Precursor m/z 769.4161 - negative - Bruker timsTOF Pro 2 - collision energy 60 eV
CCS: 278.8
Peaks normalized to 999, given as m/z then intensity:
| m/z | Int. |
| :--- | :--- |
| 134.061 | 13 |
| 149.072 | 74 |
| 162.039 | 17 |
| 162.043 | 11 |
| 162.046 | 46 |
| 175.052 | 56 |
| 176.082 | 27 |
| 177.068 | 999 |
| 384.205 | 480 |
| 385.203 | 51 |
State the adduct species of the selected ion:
[2M-H]-
Q: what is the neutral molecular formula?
C20H27N5O3
Inferred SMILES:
CCOc1cccc(N2CCN(C(=O)CCc3c(C)nc(C)[nH]c3=O)CC2)n1
Any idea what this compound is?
5-{3-[4-(6-ethoxypyridin-2-yl)piperazin-1-yl]-3-oxopropyl}-2,6-dimethyl-3,4-dihydropyrimidin-4-one
